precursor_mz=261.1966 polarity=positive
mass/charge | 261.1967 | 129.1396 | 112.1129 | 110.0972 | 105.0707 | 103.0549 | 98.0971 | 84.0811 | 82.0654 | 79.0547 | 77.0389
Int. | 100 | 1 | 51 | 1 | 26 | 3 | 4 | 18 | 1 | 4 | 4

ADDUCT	[M+H]+
FORMULA	C16H24N2O
RDBE	6
GROUPS	amide; tertiary amine; benzene ring; pyrrolidine
SMILES	CCN1CCCC1CNC(=O)Cc1ccccc1C
INSTRUMENT	Bruker timsTOF Pro 2
COLLISION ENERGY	20/40/60 eV combined
CCS	162.4
